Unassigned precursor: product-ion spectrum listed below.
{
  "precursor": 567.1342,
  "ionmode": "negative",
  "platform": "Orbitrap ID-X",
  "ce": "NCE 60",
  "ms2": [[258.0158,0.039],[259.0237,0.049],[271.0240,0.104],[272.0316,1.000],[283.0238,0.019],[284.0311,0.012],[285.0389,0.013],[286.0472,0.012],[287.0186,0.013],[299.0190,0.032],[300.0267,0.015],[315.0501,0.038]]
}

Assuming [M-H]-, what neutral mass results? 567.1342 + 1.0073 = 568.1415 Da.
Searched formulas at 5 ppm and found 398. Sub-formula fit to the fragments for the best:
C22H20N10O9 0.0 ppm, 100%
C26H29FO11S 0.0 ppm, 100%
C25H28O15 -2.4 ppm, 100%
Equal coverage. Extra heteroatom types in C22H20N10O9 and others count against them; C25H28O15 stands (-2.4 ppm, RDBE 12).
Candidate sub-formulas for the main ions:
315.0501 C16H11O7-, loss of C9H16O8
272.0316 C14H8O6-, loss of C11H19O9
271.0240 C14H7O6-, loss of C11H20O9
259.0237 C13H7O6-, loss of C12H20O9
258.0158 C13H6O6-, loss of C12H21O9
Superclass/class: Benzopyrans / 1-benzopyrans
Best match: Polygalaxanthone III (C25H28O15), SMILES COc1cc2c(=O)c3c(O)c(C4OC(COC5OCC(O)(CO)C5O)C(O)C(O)C4O)c(O)cc3oc2cc1O
